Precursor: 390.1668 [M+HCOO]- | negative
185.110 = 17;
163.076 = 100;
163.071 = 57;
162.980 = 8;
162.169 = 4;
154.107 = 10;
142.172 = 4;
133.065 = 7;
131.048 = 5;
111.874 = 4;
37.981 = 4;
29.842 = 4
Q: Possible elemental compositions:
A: C16H25F2N3OS (-0.1 ppm), C18H23N3O4 (-0.8 ppm), C17H28ClNO4 (-6.1 ppm), C16H20FN7O (-7.9 ppm), C18H24ClN5 (-9.9 ppm); 49 CHNOPSFCl formulas within 10 ppm
Q: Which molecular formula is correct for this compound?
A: C18H23N3O4
Q: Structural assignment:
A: COC(=O)C(C)(CNC(=O)N1CC(=O)N(C2CC2)C1)c1ccccc1
Q: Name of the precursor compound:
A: methyl 3-[(3-cyclopropyl-4-oxoimidazolidine-1-carbonyl)amino]-2-methyl-2-phenylpropanoate
Q: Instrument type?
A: Bruker timsTOF Pro 2
Q: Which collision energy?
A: 40 eV
Q: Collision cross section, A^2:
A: 193.8
